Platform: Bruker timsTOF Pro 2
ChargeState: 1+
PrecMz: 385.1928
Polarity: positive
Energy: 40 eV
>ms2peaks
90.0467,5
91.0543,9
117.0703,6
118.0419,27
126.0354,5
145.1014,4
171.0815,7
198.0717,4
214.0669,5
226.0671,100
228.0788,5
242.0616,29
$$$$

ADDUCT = [M+H]+
FORMULA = C22H25FN2O3
RDBE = 11
GROUPS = amide, tertiary amine, benzene ring, morpholine, aryl fluoride
SMILES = O=C(Nc1cc(F)ccc1OCC1CC1)c1ccc(CN2CCOCC2)cc1
